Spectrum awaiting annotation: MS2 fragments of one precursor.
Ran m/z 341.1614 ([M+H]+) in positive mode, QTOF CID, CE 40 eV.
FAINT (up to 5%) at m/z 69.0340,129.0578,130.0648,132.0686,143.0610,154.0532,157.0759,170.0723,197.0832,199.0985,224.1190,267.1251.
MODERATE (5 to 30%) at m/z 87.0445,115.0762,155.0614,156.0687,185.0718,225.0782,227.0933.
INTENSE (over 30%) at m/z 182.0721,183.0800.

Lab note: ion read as [M+H]+, so M = 341.1614 - 1.0073 = 340.1541 Da.
Formula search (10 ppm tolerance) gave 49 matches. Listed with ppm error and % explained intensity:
C9H22FN8O3P +1.4 ppm, 95%
C18H20N4O3 +1.7 ppm, 98%
C9H25N8O2PS -5.2 ppm, 85%
C16H17FN8 -5.6 ppm, 73%
C11H17FN10O2 +6.2 ppm, 77%
Formula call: C18H20N4O3 | +1.7 ppm | RDBE 11
Explained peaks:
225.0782 C12H9N4O+, loss of C6H12O2
156.0687 C10H8N2+, loss of C8H13N2O3
155.0614 C10H7N2+, loss of C8H14N2O3
115.0762 C6H11O2+, loss of C12H10N4O
87.0445 C4H7O2+, loss of C14H14N4O
Fragments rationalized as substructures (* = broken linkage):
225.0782 *c1nnc(-c2cnn(-c3ccccc3C)c2)o1
156.0687 *c1cnn(-c2ccccc2C)c1
155.0614 *c1cnn(-c2ccccc2C)c1
115.0762 *C1(OCC)CCOC1
Here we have 2-(3-ethoxyoxolan-3-yl)-5-[1-(2-methylphenyl)-1H-pyrazol-4-yl]-1,3,4-oxadiazole, C18H20N4O3, whose SMILES is CCOC1(c2nnc(-c3cnn(-c4ccccc4C)c3)o2)CCOC1.
